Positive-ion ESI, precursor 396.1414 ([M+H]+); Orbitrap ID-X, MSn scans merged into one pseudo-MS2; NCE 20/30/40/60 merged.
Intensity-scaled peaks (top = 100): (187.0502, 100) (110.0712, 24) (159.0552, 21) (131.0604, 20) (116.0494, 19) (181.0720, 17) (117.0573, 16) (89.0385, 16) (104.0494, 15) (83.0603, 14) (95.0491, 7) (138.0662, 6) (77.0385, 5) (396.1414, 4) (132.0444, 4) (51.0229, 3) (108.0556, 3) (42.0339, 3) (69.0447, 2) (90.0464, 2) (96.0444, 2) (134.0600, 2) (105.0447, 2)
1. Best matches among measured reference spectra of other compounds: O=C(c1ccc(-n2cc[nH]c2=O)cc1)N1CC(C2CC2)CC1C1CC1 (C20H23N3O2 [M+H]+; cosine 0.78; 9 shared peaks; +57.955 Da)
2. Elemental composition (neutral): C18H17N7O4
3. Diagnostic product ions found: 77.0385 = phenyl
4. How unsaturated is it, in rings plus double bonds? 14
5. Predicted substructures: amide; imide; urea; benzene ring; imidazole
6. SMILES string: n1(-c2ccc(C(=O)NCC3(c4nccn4C)NC(=O)NC3=O)cc2)cc[nH]c1=O
